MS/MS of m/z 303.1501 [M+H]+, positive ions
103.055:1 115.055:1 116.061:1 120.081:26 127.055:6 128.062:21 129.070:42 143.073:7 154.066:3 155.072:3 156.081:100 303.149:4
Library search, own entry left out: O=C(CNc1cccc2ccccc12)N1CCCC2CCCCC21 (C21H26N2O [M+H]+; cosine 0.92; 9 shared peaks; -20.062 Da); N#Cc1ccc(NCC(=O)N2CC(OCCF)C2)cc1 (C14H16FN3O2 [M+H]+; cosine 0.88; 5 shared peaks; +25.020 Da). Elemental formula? C20H18N2O. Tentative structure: c12ccccc1c(NCC(=O)N1CCc3ccccc31)ccc2. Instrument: Bruker timsTOF Pro 2. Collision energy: 20/40/60 eV combined.
